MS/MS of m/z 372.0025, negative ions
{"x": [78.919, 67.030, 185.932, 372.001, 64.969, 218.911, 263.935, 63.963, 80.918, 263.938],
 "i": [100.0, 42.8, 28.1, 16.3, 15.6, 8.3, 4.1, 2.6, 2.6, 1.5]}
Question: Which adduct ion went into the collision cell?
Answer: [M-H]-
Question: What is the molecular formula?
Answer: C13H16BrN3O3S
Question: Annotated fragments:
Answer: 263.935 C7H7BrNO3S-; 218.911 C6H4BrO2S-; 78.919 Br-; 67.030 C3H3N2-; 64.969 HO2S-
Question: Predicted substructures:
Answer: methoxy; sulfonamide; benzene ring; imidazole; aryl bromide
Question: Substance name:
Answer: 5-bromo-N-[3-(1H-imidazol-1-yl)propyl]-2-methoxybenzene-1-sulfonamide
Question: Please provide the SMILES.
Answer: n1ccn(CCCNS(=O)(=O)c2cc(Br)ccc2OC)c1
Question: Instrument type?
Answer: Bruker timsTOF Pro 2
Question: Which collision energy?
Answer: 40 eV
Question: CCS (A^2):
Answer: 175.7
